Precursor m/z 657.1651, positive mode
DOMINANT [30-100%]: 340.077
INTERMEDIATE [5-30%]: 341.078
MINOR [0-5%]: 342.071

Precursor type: [2M+Na]+. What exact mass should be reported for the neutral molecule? 317.0868. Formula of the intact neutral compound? C12H19N3O3S2. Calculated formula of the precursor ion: C24H38N6NaO6S4+. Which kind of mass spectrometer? Bruker timsTOF Pro 2. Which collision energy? 20 eV. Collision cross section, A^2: 235.8.
